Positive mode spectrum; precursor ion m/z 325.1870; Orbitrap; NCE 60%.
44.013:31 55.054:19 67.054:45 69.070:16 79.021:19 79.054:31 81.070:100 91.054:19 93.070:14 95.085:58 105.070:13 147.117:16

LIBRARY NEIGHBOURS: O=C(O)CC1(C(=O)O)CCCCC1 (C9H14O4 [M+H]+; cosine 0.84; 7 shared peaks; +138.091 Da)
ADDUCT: [M+H]+
FORMULA: C15H24N4O4
FRAGMENTS: 95.085 C7H11+; 81.070 C6H9+; 67.054 C5H7+; 55.054 C4H7+; 44.013 CH2NO+
RDBE: 6
GROUPS: amide
SMILES: NC(=O)c1noc(C(CCCC2CCCCC2)CC(=O)NO)n1
